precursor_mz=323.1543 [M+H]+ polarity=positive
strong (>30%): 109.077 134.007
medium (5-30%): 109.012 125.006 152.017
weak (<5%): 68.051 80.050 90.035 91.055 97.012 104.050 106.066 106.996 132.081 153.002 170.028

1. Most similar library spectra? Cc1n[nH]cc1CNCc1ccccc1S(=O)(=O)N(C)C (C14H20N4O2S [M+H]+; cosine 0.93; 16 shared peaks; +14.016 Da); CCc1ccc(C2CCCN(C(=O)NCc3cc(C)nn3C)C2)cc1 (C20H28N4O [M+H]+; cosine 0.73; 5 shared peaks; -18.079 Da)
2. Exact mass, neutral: 322.1463
3. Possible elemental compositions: C16H28Cl2O2 (+1.2 ppm), C12H23FN4O3S (-1.4 ppm), C15H22N4O2S (+2.1 ppm), C10H23ClN8S (+4.8 ppm), C18H24FO2P (-8.6 ppm); 39 CHNOPSFCl formulas within 10 ppm
4. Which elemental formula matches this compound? C15H22N4O2S
5. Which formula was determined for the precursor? C15H23N4O2S+
6. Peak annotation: 134.007 C7H4NS+; 109.077 C6H9N2+; 109.012 C6H5S+
7. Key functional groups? secondary amine; sulfonamide; benzene ring; pyrazole
8. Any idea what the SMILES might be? c1ccc(CNCc2c(C)n[nH]c2C)c(S(=O)(=O)N(C)C)c1
9. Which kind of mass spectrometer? Bruker timsTOF Pro 2
10. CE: 60 eV
11. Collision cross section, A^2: 245.1
